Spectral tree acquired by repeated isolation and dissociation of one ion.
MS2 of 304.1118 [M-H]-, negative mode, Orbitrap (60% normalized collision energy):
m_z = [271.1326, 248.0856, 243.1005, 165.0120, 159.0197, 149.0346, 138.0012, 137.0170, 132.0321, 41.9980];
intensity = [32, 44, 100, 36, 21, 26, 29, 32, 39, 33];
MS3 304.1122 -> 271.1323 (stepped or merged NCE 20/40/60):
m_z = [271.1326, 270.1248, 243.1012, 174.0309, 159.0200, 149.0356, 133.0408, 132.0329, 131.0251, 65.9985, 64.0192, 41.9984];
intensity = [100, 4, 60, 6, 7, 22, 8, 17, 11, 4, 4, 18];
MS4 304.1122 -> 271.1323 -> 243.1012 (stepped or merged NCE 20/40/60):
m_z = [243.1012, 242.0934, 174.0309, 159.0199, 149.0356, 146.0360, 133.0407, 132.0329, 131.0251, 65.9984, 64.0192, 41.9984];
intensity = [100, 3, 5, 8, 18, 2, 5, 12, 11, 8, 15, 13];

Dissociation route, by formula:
C15H18N3O2S- -(HS)-> C15H17N3O2- -(C2H4)-> C13H13N3O2-
So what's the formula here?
C15H19N3O2S
What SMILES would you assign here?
CCC1(CNC(=O)c2cnc3c(c2)NC(=O)CS3)CCC1
